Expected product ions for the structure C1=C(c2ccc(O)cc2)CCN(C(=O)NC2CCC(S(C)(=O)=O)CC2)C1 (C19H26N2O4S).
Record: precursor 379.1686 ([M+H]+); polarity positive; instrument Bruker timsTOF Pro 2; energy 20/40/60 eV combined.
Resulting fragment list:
high [above 30% of base peak]: 379.1694 [C19H27N2O4S+]	202.0871 [C12H12NO2+]	178.0905 [C7H16NO2S+]	145.0654 [C10H9O+]	159.0813 [C11H11O+] | mid [5-30%]: 173.0606 [C11H9O2+]	144.0579 [C10H8O+]
